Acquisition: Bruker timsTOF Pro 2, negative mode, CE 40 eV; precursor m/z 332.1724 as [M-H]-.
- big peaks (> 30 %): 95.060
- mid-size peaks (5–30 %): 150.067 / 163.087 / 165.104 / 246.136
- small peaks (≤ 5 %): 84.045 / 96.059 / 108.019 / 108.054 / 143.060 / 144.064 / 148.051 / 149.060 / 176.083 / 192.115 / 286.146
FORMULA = C16H23N5O3
PRECURSOR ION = C16H22N5O3-
FRAGMENTS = 246.136 C12H16N5O-; 165.104 C9H13N2O-; 163.087 C9H11N2O-; 150.067 C7H8N3O-; 95.060 C5H7N2-
GROUPS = carboxylic acid; amide; pyrazole
SMILES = Cc1cc(C)n(C(C)CC(=O)Nc2cnn(C(C)(C)C(=O)O)c2)n1
